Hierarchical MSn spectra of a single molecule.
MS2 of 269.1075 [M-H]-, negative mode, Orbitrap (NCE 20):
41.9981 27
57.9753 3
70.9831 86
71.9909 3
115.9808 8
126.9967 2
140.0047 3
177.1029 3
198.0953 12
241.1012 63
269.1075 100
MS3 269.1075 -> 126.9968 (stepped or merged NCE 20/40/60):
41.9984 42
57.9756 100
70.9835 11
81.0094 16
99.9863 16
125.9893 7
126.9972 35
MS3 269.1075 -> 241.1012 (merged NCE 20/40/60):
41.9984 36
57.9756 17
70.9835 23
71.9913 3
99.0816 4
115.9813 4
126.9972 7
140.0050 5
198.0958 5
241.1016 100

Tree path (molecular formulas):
C11H17N4O2S- -(N2)-> C11H17N2O2S-
{"formula": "C11H18N4O2S", "smiles": "CC(C)CC1COCCN1C(=O)Nc1cnns1"}
